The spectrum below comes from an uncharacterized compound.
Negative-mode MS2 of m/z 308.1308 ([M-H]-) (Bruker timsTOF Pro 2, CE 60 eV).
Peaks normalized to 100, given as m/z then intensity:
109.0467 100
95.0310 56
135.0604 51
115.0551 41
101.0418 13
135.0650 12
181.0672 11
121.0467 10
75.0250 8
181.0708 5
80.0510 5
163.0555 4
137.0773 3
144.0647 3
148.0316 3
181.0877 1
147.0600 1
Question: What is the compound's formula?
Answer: C16H20FNO4
Question: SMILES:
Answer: CC(Cc1cccc(F)c1)C(=O)N1CCOC(CC(=O)O)C1
Question: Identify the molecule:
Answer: 2-{4-[3-(3-fluorophenyl)-2-methylpropanoyl]morpholin-2-yl}acetic acid
